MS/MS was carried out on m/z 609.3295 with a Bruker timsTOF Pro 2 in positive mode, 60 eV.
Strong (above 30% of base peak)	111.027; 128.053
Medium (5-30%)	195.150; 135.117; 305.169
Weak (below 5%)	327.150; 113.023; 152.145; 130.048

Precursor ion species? [2M+H]+. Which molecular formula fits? C17H24N2OS. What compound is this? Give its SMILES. O=C(NCCc1cccs1)NC1CC2CC1C1CCCC21.
